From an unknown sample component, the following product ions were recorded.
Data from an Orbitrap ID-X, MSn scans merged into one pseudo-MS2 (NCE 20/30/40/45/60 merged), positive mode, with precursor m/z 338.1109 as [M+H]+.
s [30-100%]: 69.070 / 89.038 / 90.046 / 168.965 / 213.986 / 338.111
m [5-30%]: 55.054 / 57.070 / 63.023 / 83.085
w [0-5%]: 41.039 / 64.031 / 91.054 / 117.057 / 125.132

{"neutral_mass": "337.1041", "diagnostic_ions": "57.070 = butyl cation", "formula": "C17H24BrNO", "smiles": "CC1CC(NC(=O)Cc2ccc(Br)cc2)CC(C)(C)C1"}
